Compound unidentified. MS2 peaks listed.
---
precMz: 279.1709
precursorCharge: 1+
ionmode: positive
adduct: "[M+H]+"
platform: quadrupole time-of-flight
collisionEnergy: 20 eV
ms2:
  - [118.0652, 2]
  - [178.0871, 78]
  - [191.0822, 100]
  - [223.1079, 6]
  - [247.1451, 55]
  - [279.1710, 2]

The [M+H]+ assignment implies a neutral mass of 279.1709 - 1.0073 = 278.1636 Da.
Got 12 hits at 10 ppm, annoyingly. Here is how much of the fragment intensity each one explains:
C8H22N8OS -0.4 ppm, 99%
C15H22N2O3 +2.1 ppm, 100%
C10H23ClN6O +5.2 ppm, 99%
C9H23N6O2P +5.8 ppm, 99%
Parsimony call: C15H22N2O3 (+2.1 ppm, RDBE 6) beats C8H22N8OS, which covers the fragments equally but needs more heteroatom kinds.
Top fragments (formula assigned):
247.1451 C14H19N2O2+, loss of methanol (CH4O)
223.1079 C11H15N2O3+, loss of butene (C4H8)
191.0822 C10H11N2O2+, loss of C5H12O
178.0871 C10H12NO2+, loss of C5H11NO
Putative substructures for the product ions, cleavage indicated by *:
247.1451 *C(=O)c1ccc(C)c(NCC(=O)NC(C)(C)C)c1
223.1079 *NC(=O)CNc1cc(C(=O)OC)ccc1C
191.0822 *NC(=O)CNc1cc(C(*)=O)ccc1C
178.0871 *CNc1cc(C(=O)OC)ccc1C
The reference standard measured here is methyl 3-{[(tert-butylcarbamoyl)methyl]amino}-4-methylbenzoate, C15H22N2O3, COC(=O)c1ccc(C)c(NCC(=O)NC(C)(C)C)c1.
